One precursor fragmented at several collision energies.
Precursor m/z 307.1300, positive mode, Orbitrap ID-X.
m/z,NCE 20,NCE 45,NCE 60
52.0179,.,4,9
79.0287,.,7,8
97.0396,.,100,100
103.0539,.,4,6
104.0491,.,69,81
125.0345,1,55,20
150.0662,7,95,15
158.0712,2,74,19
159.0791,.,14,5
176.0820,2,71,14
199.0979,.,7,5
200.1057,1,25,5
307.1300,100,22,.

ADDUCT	[M+H]+
FRAGMENTS	159.0791 C9H9N3+, 158.0712 C9H8N3+, 150.0662 C7H8N3O+
FORMULA	C16H14N6O
SMILES	O=C(c1cnccn1)N1CCn2c(nnc2-c2ccccc2)C1
NAME	[3-PHENYL-5,6-DIHYDRO[1,2,4]TRIAZOLO[4,3-A]PYRAZIN-7(8H)-YL](2-PYRAZINYL)METHANONE
